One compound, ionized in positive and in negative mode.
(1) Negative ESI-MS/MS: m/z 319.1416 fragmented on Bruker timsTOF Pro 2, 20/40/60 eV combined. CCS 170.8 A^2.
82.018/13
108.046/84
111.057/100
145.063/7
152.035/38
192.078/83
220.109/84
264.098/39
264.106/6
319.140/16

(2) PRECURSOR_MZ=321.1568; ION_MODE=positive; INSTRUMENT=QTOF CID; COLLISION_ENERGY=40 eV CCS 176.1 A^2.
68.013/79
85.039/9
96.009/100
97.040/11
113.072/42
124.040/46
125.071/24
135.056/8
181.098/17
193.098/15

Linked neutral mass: 320.1489 from 319.1416 as [M-H]-, 320.1495 from 321.1568 as [M+H]+
Formula: C15H20N4O4
Fragments: from the [M-H]- precursor, 192.078 C9H10N3O2-, 152.035 C7H6NO3-, 111.057 C5H7N2O-, 108.046 C6H6NO-, 82.018 C3H2N2O-
Smiles: CCc1nocc1C(=O)NC1COCC1Oc1cnn(CC)c1
